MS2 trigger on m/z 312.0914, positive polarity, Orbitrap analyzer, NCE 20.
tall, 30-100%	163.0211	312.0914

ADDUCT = [M+H]+
CANDIDATE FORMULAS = C15H13N5OS (+0.1 ppm), C15H19ClNO2P (-0.2 ppm), C7H15ClFN9S (-0.8 ppm), C12H14FN5O2S (-3.5 ppm), C12H20ClFNO3P (-3.9 ppm); 24 CHNOPSFCl formulas within 5 ppm
FORMULA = C15H13N5OS
FRAGMENTS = 163.0211 C9H7OS+
SMILES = Cc1cc(NCc2cc(-c3ccco3)cs2)n2ncnc2n1
